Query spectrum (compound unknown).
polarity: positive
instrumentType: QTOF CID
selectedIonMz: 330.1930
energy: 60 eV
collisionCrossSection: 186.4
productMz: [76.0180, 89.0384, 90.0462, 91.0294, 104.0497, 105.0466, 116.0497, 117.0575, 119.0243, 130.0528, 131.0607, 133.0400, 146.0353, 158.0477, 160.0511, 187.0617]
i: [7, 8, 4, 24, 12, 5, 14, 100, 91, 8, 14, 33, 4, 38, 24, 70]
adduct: [M+H]+
precursor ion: C17H24N5O2+
fragments: 187.0617 C9H7N4O+, 160.0511 C8H6N3O+, 133.0400 C7H5N2O+, 131.0607 C8H7N2+, 119.0243 C6H3N2O+, 117.0575 C8H7N+, 116.0497 C8H6N+, 91.0294 C5H3N2+
formula: C17H23N5O2
name: 2,2,6,6-tetramethyl-N-[6-(1H-pyrazol-1-yl)pyridin-3-yl]morpholine-4-carboxamide
smiles: CC1(C)CN(C(=O)Nc2ccc(-n3cccn3)nc2)CC(C)(C)O1
